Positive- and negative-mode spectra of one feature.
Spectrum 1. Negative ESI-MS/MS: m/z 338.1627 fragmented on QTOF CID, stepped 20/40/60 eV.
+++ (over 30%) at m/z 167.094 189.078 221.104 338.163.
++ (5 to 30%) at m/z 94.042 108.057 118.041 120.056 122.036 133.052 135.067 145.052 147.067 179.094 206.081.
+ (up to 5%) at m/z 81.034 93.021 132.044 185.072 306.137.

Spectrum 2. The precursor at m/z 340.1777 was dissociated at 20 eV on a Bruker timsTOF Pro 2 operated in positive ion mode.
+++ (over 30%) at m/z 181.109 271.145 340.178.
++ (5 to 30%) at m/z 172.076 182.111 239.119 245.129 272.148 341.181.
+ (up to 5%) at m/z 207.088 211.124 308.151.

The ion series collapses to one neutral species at 339.1700 from 338.1627 as [M-H]-; 339.1704 from 340.1777 as [M+H]+.
Formula	C18H21N5O2
Fragments	from the [M+H]+ precursor, 271.145 C16H19N2O2+; 245.129 C14H17N2O2+; 239.119 C15H15N2O+; 181.109 C8H13N4O+; 172.076 C11H10NO+
Smiles	n1cnc(C2CC(OC)CN2Cc2cc(-c3ccc(C)cc3)no2)[nH]1
